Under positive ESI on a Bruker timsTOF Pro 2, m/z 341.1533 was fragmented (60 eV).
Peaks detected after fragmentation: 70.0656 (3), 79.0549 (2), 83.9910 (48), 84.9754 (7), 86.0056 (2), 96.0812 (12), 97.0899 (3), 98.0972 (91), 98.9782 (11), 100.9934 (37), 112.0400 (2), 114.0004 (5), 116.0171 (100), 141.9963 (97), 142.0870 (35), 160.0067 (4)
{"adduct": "[M+H]+", "fragments": "142.0870 C7H12NO2+, 141.9963 C5H4NO2S+, 116.0171 C4H6NOS+, 100.9934 C3H3NOS+, 98.9782 C3HNOS+, 98.0972 C6H12N+, 96.0812 C6H10N+, 83.9910 C3H2NS+", "formula": "C16H24N2O4S", "groups": "ester; amide; methoxy; piperidine", "smiles": "COc1cc(C(=O)N2CCCC(C)C2C(=O)OC(C)(C)C)sn1"}
